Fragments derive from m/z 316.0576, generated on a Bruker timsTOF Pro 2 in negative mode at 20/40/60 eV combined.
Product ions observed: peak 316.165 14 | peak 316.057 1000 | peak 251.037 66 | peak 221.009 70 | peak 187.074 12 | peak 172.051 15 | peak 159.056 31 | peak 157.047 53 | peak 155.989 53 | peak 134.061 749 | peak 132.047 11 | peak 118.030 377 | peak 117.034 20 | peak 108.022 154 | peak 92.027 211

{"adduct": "[M-H]-", "neutral_mass": "317.0646", "precursor_ion": "C12H12F2N3O3S-", "fragments": "251.037 C10H9N3O3S-; 221.009 C8H7F2O3S-; 157.047 C8H7F2O-", "formula": "C12H13F2N3O3S", "rdbe": "7", "groups": "aniline nitrogen, sulfonamide, benzene ring, pyrazole", "smiles": "Cn1cc(NS(=O)(=O)c2ccc(OCC(F)F)cc2)cn1"}
